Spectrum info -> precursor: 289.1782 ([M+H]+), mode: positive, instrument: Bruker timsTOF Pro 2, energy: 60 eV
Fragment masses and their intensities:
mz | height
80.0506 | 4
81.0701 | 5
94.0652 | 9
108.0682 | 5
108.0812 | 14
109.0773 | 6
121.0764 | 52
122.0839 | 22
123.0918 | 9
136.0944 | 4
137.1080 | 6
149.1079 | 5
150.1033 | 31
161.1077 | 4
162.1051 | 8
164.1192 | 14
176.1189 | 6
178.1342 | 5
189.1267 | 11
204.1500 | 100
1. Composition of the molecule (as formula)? C14H20N6O
2. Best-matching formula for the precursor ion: C14H21N6O+
3. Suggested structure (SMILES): CCc1nc(C)cc(N2CCC(O)(Cn3ccnn3)C2)n1
